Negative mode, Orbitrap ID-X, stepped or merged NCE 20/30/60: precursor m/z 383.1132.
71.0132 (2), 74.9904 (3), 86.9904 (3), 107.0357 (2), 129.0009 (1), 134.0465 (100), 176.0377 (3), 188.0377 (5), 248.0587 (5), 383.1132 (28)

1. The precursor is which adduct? [M-H]-
2. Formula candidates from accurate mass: C22H19ClF2N2 (0.0 ppm), C14H20N6O5S (-2.9 ppm), C13H26FN4O2PS2 (-3.7 ppm); 75 CHNOPSFCl formulas within 5 ppm
3. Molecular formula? C14H20N6O5S
4. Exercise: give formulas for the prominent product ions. 86.9904 C3H3OS-, 74.9904 C2H3OS-
5. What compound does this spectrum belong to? S-adenosylhomocysteine
6. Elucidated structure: Nc1ncnc2c1ncn2C1OC(CSCCC(N)C(=O)O)C(O)C1O
